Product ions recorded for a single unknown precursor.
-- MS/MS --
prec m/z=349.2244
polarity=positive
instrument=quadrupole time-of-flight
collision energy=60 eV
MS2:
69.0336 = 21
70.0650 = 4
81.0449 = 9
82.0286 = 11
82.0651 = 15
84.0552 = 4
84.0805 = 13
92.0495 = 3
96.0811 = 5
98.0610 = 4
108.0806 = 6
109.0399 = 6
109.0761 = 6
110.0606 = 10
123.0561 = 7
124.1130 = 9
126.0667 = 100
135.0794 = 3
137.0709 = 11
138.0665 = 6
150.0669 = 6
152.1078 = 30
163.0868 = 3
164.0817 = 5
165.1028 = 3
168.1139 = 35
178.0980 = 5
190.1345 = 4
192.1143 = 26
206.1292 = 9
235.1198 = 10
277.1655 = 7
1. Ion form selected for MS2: [M+H]+
2. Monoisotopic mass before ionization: 348.2161
3. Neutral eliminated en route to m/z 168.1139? C10H15NO2
4. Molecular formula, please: C18H28N4O3
5. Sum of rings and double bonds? 7
6. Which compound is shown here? 5-[methyl(propan-2-yl)amino]-2-[1-(3-methyloxetane-3-carbonyl)piperidin-3-yl]-2,3-dihydropyridazin-3-one
7. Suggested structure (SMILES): O=C(N1CCCC(n2ncc(N(C)C(C)C)cc2=O)C1)C1(C)COC1
